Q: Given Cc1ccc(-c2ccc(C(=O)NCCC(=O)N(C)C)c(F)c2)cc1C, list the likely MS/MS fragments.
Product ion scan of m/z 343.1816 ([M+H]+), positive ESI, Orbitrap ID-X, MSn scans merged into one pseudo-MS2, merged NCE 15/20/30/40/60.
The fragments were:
<peaks>
183.060:100 <C13H8F+>
184.068:63 <C13H9F+>
227.087:49 <C15H12FO+>
163.054:13 <C13H7+>
181.045:13 <C13H6F+>
179.086:11 <C14H11+>
182.053:11 <C13H7F+>
178.078:7 <C14H10+>
298.124:7 <C18H17FNO2+>
133.045:6
157.045:6
72.044:3 <C3H6NO+>
</peaks>
